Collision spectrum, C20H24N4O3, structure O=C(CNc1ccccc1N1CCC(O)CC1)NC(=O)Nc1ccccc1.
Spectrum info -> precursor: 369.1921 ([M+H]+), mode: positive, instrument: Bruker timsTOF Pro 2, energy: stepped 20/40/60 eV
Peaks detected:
>30% at m/z 276.135.
5-30% at m/z 133.077 173.108 187.124 258.124 119.061 161.108 216.077 146.084 145.077 205.134 159.093.
<5% at m/z 132.070 118.053 120.069 250.156.
